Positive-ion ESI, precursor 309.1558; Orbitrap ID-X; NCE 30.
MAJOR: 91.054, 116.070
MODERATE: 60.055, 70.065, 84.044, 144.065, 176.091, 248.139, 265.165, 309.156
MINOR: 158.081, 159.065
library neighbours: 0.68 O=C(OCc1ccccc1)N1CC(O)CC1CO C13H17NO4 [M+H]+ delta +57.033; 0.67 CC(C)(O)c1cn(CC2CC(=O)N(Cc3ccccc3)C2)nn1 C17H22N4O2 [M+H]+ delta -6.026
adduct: [M+H]+
formula: C14H20N4O4
class: Benzene and substituted derivatives / Benzyloxycarbonyls
smiles: NC(N)=NCCCC(NC(=O)OCc1ccccc1)C(=O)O
